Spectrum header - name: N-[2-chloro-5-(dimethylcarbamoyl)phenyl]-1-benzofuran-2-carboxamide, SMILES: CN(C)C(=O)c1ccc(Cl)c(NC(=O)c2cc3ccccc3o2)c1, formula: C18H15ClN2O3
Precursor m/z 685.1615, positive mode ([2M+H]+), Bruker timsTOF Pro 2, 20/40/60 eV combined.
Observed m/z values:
over 30% | 343.0847 298.0270
5 to 30% | 262.0503
up to 5% | 307.1081
